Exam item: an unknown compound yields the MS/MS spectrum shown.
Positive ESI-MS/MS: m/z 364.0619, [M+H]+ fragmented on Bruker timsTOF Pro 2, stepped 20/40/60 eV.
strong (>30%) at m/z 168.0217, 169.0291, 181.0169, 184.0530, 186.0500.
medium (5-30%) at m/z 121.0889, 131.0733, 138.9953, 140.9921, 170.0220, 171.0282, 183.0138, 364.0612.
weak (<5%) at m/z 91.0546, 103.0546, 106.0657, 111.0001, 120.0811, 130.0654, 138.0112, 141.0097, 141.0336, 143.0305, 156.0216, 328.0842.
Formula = C17H15Cl2N3O2
Smiles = c1(OC)cc(Cl)c(C)cc1NCc1nnc(-c2ccccc2Cl)o1
